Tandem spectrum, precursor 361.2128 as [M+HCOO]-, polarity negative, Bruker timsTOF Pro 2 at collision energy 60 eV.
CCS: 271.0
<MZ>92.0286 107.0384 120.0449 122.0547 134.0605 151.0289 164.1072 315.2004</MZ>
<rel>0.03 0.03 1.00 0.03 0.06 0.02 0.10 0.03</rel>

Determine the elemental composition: C19H28N2O2
Which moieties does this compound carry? phenol, aniline nitrogen, nitrile, benzene ring
Resolved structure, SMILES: CC(C)CN(CCCC1(C#N)CCOCC1)c1cccc(O)c1
